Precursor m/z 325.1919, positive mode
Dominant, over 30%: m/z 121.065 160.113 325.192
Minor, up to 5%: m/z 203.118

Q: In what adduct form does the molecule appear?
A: [M+H]+
Q: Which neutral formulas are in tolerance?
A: C14H30Cl2N4 (-0.4 ppm), C20H24N2O2 (+2.6 ppm), C17H28ClF3 (+4.5 ppm), C25H24 (-9.8 ppm); 28 CHNOPSFCl formulas within 10 ppm
Q: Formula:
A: C20H24N2O2
Q: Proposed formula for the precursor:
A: C20H25N2O2+
Q: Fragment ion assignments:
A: 203.118 C12H15N2O+, 160.113 C11H14N+, 121.065 C8H9O+
Q: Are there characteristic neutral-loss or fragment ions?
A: 121.065 = methoxybenzyl
Q: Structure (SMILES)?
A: COc1ccc(CNC(=O)C(C)N2CCc3ccccc3C2)cc1
Q: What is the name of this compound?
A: N-[(4-methoxyphenyl)methyl]-2-(1,2,3,4-tetrahydroisoquinolin-2-yl)propanamide
Q: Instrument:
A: Bruker timsTOF Pro 2
Q: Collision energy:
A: 20 eV
Q: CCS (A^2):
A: 185.2
